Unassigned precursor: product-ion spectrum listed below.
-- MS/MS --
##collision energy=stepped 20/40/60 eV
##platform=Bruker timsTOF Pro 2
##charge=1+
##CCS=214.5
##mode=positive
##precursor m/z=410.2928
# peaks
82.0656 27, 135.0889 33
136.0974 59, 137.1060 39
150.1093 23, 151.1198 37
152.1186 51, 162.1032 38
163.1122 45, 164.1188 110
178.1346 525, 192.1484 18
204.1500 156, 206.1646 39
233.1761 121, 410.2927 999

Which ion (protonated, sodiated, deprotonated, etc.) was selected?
[M+H]+
What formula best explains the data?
C24H35N5O
Molecular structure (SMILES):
Cc1cc(N2CCN(CC(=O)Nc3c(C)cccc3C(C)C)CC2)nc(C(C)C)n1
Title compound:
2-{4-[6-methyl-2-(propan-2-yl)pyrimidin-4-yl]piperazin-1-yl}-N-[2-methyl-6-(propan-2-yl)phenyl]acetamide
